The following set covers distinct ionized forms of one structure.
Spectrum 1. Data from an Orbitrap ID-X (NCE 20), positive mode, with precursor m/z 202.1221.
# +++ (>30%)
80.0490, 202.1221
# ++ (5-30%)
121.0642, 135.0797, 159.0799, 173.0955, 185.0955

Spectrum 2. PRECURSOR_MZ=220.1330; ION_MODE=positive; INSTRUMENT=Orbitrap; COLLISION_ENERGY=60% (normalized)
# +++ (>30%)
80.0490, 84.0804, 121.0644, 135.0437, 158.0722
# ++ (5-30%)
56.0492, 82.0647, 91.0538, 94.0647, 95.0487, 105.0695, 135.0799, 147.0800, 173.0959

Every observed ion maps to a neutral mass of 219.1254 from 202.1221 as [M+H-H2O]+, 219.1257 from 220.1330 as [M+H]+.
Question: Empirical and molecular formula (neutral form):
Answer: C13H17NO2
Question: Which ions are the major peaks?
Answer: from the [M+H-H2O]+ precursor, 185.0955 C13H13O+, 159.0799 C11H11O+, 135.0797 C9H11O+, 121.0642 C8H9O+, 80.0490 C5H6N+
Question: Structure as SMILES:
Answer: c1(C(=O)C2CCNCC2)ccc(OC)cc1
